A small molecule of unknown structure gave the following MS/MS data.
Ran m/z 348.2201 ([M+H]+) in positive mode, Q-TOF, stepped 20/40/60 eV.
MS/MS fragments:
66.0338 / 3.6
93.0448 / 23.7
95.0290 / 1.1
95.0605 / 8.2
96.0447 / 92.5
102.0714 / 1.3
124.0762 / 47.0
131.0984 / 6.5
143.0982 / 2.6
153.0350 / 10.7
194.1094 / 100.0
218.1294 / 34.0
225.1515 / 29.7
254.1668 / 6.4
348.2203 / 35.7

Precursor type [M+H]+; M(neutral) = 348.2201 - 1.0073 = 347.2128 Da.
Q: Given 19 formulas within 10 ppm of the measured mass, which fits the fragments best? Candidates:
C15H27F2N5O2 -1.3 ppm, 61%
C18H26FN5O +2.0 ppm, 97%
C13H29N7O2S +7.1 ppm, 83%
Only C18H26FN5O explains m/z 131.0984, assigning it to C6H12FN2+; C13H29N7O2S does not.
Most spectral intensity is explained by C18H26FN5O; it sits at +2.0 ppm with RDBE 8.
Major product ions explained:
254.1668 C13H21FN3O+, loss of C5H6N2
225.1515 C11H18FN4+, loss of C7H9NO
218.1294 C12H16N3O+, loss of C6H11FN2
194.1094 C10H13FN3+, loss of C8H14N2O
131.0984 C6H12FN2+, loss of C12H15N3O
124.0762 C7H10NO+, loss of C11H17FN4
96.0447 C5H6NO+, loss of C13H21FN4
95.0605 C5H7N2+, loss of C13H20FN3O
93.0448 C5H5N2+, loss of C13H22FN3O
Rough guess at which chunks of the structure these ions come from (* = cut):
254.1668 *N1CC(F)CC1CN(C)Cc1c(CC)noc1C
225.1515 *N(C)CC1CC(F)CN1Cc1cncnc1
194.1094 *CC1CC(F)CN1Cc1cncnc1
131.0984 *N(C)CC1CC(F)CN1*
Taken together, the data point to CCc1noc(C)c1CN(C)CC1CC(F)CN1Cc1cncnc1 (C18H26FN5O).
